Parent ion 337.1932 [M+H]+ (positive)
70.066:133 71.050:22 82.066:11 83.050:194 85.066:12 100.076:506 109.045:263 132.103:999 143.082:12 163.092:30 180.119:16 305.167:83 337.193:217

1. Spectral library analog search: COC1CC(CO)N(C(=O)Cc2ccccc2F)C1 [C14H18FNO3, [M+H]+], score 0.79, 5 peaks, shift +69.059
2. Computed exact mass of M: 336.1849
3. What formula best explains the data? C18H25FN2O3
4. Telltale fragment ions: 109.045 = fluorobenzyl
5. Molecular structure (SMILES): Fc1ccc(C2(CNC(=O)NC3COCCC3OC)CCC2)cc1
6. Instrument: Bruker timsTOF Pro 2
7. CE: 20/40/60 eV combined
8. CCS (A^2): 172.2
